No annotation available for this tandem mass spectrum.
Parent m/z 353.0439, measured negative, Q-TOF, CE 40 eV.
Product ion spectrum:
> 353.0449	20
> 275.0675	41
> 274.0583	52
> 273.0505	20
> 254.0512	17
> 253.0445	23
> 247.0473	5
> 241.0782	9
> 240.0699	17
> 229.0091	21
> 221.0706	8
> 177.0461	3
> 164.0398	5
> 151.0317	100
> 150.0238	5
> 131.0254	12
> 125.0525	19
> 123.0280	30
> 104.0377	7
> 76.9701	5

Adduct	[M-H]-
Formula	C15H15FN2O3S2
Smiles	CS(=O)(=O)Nc1cc(NC(=O)c2cc3c(s2)CCC3)ccc1F
Name	N-(4-fluoro-3-methanesulfonamidophenyl)-4H,5H,6H-cyclopenta[b]thiophene-2-carboxamide
